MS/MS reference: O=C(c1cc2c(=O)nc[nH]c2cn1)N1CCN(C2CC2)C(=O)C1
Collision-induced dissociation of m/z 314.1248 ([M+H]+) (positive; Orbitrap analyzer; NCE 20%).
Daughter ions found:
286.130 : 100 "C14H16N5O2+"
112.099 : 87 "C6H12N2+"
314.125 : 79 "C15H16N5O3+"
217.072 : 57 "C10H9N4O2+"
192.040 : 11
270.135 : 9 "C14H16N5O+"
111.092 : 5 "C6H11N2+"
268.120 : 4 "C14H14N5O+"
164.045 : 3
243.088 : 3 "C12H11N4O2+"
102.091 : 3
231.088 : 3 "C11H11N4O2+"
204.077 : 2
